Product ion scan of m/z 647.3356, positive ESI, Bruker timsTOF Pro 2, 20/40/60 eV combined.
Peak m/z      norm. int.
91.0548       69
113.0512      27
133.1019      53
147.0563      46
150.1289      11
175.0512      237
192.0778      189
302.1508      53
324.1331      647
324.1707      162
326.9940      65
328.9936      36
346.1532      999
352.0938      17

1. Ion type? [2M+H]+
2. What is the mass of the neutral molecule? 323.1634
3. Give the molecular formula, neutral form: C19H21N3O2
4. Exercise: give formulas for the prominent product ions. 324.1707 C19H22N3O2+, 192.0778 C9H10N3O2+, 175.0512 C9H7N2O2+
5. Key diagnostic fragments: 91.0548 = benzyl/tropylium
6. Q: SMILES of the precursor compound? CCCC(NC(=O)Cn1ccc(C)c(C#N)c1=O)c1ccccc1
